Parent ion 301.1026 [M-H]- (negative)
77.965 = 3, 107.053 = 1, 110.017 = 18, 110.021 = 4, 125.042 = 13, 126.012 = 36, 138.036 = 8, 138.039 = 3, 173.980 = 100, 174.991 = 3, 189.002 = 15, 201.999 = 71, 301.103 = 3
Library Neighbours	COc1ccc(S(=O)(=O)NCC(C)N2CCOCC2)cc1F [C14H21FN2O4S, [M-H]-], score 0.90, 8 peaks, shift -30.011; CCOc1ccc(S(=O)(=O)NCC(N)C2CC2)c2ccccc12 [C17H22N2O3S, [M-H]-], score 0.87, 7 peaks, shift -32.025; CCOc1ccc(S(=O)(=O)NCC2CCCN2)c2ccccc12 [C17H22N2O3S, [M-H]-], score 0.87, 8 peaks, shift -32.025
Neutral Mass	302.1100
Formula	C13H19FN2O3S
Name	3-fluoro-4-methoxy-N-[(piperidin-2-yl)methyl]benzene-1-sulfonamide
Smiles	COc1ccc(S(=O)(=O)NCC2CCCCN2)cc1F
Instrument	Bruker timsTOF Pro 2
Collision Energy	40 eV
Ccs	172.0
